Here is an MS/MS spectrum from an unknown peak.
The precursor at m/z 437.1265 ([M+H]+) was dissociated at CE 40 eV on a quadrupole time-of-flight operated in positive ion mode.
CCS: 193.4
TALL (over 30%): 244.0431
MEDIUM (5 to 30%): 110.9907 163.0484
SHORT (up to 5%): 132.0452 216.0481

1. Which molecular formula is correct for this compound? C20H19F3N4O2S
2. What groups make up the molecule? amide; benzene ring; thiophene; imidazole; trifluoromethyl
3. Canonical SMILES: CN(Cc1nccn1CC(F)(F)F)C(=O)c1ccc(CNC(=O)c2cccs2)cc1
